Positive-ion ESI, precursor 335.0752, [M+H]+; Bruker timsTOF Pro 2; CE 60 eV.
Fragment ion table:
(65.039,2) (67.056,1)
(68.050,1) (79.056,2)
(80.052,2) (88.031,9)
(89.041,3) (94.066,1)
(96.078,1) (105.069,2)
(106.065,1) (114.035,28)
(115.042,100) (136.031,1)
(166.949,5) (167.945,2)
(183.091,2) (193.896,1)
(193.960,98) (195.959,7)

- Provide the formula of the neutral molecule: C16H19BrN2O
- Functional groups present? tertiary amine; nitrile; benzene ring; pyrrolidine; aryl bromide
- Identify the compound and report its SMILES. N#Cc1ccc(CN2CCC(C3CCOC3)C2)c(Br)c1
